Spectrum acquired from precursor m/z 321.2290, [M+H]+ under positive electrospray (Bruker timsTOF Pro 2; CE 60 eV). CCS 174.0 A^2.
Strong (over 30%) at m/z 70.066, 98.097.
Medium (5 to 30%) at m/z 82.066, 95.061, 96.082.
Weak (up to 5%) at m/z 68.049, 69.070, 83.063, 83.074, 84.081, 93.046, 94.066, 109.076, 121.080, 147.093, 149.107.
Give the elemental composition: C17H28N4O2. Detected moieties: amide; tertiary amine; piperidine; pyrazole. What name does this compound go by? 1-[3-(1-methyl-1H-pyrazol-4-yl)piperidin-1-yl]-2-[(1-methylpiperidin-4-yl)oxy]ethan-1-one. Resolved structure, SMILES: CN1CCC(OCC(=O)N2CCCC(c3cnn(C)c3)C2)CC1.
